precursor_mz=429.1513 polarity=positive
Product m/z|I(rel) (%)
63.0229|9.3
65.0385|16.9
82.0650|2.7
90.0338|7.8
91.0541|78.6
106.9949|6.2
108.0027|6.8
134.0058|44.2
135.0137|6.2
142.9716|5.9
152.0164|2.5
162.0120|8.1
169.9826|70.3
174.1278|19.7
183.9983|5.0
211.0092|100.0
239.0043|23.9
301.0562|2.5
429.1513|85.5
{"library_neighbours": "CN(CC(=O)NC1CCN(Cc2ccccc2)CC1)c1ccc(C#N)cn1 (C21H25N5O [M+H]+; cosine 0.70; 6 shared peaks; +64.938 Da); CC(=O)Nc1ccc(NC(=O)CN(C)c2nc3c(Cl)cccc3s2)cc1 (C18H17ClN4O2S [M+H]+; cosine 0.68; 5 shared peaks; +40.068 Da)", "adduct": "[M+H]+", "neutral_mass": "428.1438", "formula": "C22H25ClN4OS", "diagnostic_ions": "91.0541 = benzyl/tropylium", "rdbe": "12", "smiles": "CN(CC(=O)NC1CCN(Cc2ccccc2)CC1)c1nc2c(Cl)cccc2s1", "instrument": "Orbitrap ID-X, MSn scans merged into one pseudo-MS2", "collision_energy": "merged NCE 20/40/45/60"}
